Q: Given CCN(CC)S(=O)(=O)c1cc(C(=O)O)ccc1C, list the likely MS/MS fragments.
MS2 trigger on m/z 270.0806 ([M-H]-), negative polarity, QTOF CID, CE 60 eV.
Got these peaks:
<63.9627, 100> = O2S-; <64.9706, 47> = HO2S-
CCS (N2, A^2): 163.6
